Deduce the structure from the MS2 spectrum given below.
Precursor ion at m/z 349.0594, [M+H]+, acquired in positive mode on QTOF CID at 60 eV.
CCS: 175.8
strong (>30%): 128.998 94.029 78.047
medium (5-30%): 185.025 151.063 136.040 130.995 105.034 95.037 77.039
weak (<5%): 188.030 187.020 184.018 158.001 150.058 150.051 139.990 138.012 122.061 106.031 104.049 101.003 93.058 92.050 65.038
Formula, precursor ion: C16H14ClN2O5+. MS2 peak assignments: 136.040 C7H6NO2+, 128.998 C8HO2+, 105.034 C7H5O+, 101.003 C7HO+, 94.029 C5H4NO+, 92.050 C6H6N+, 78.047 C6H6+, 77.039 C6H5+. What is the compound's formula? C16H13ClN2O5. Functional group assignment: amide; nitro; benzene ring; aryl chloride. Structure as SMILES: O=C(Cc1ccccc1[N+](=O)[O-])Nc1cc2c(cc1Cl)OCCO2.
